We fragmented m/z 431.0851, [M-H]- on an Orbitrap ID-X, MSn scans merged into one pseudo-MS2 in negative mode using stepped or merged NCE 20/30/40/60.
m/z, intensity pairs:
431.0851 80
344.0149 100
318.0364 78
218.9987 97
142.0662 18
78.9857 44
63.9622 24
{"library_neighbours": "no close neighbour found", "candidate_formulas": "C14H21ClN8O2S2 (+1.5 ppm), C21H15F3N2O5 (-2.2 ppm), C15H23ClF2N2O6S (-2.2 ppm), C11H25Cl2F3N6S2 (+2.9 ppm), C21H21ClN2O4S (+3.1 ppm); 158 CHNOPSFCl formulas within 5 ppm", "formula": "C21H21ClN2O4S", "fragments": "344.0149 C17H11ClNO3S-, 318.0364 C16H13ClNO2S-, 78.9857 CH3O2S-, 63.9622 O2S-", "smiles": "c1ccc2c(c1)c(S(=O)(=O)CC(=O)N1CCOCC1)cn2Cc1ccc(Cl)cc1"}
